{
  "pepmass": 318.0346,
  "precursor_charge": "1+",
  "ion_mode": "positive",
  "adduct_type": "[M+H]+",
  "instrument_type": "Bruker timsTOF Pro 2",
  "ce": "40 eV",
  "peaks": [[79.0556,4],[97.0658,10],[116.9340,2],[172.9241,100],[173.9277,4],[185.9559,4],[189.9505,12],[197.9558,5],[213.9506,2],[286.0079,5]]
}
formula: C12H16BrNO4
groups: amide; methoxy; furan; aryl bromide
smiles: COCC(NC(=O)c1occc1Br)C1CCCO1
